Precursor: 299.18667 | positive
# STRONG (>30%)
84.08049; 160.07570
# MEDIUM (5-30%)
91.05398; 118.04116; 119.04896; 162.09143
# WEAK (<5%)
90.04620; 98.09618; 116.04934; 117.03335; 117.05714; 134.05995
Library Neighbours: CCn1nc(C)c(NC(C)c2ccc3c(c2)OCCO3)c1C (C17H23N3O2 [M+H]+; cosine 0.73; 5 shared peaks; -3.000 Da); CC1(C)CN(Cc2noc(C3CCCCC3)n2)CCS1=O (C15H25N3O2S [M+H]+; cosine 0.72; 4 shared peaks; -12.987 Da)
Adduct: [M+H]+
Neutral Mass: 298.1794
Formula: C17H22N4O
Groups: amide, tertiary amine, benzene ring, pyrrolidine, imidazole
Smiles: O=C(NCCN1CCCC1)c1cccc(Cn2ccnc2)c1
Instrument: Orbitrap ID-X
Collision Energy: NCE 60
